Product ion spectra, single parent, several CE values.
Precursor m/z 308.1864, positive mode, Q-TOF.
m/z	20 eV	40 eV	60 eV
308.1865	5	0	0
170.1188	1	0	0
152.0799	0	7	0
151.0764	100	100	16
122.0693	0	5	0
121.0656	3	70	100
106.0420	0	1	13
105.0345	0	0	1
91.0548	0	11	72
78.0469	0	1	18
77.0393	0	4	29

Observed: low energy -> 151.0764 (C9H11O2+) base peak; high energy -> 121.0656 (C8H9O+) base peak.
- Give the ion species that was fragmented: [M+H]+
- Note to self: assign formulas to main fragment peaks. 151.0764 C9H11O2+; 121.0656 C8H9O+; 106.0420 C7H6O+; 91.0548 C7H7+; 78.0469 C6H6+; 77.0393 C6H5+
- So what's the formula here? C17H25NO4
- Which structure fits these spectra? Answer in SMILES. COc1ccc(CN(C)C(=O)C2CCCOC2C)c(OC)c1
